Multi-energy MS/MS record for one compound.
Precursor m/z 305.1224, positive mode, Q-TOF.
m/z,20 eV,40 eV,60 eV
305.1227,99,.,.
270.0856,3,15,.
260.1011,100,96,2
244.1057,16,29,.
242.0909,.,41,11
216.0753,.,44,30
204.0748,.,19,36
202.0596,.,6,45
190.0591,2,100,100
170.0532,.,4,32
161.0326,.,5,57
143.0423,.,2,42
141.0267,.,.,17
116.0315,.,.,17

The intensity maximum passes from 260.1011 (C11H13F3N3O+) at low energy to 190.0591 (C7H7F3N3+) at high energy.
Question: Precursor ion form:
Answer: [M+H]+
Question: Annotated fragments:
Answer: 270.0856 C12H11F3N3O+, 260.1011 C11H13F3N3O+, 244.1057 C11H13F3N3+, 242.0909 C11H11F3N3+, 216.0753 C9H9F3N3+, 204.0748 C8H9F3N3+, 202.0596 C8H7F3N3+, 190.0591 C7H7F3N3+
Question: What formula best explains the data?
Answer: C12H15F3N4O2
Question: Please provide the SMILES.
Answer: Cc1cc(C(F)(F)F)nc(N2CCCC(O)(C(N)=O)C2)n1
